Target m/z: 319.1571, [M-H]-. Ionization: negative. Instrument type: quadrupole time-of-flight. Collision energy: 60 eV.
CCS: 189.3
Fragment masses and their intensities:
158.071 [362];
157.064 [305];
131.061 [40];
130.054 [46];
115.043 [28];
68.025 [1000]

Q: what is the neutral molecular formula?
C19H20N4O
Structure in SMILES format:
Cc1cc(C(=O)Nc2ccc(C(C)C)cc2)ccc1-n1cncn1
